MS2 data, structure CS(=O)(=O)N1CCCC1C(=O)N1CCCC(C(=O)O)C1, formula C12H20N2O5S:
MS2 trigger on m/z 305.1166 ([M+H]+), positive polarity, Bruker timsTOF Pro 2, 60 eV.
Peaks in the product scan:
70.066 100 C4H8N+
78.985 9 CH3O2S+
82.065 4 C5H8N+
84.081 16 C5H10N+
94.065 4 C6H8N+
112.076 8 C6H10NO+
148.044 29 C5H10NO2S+
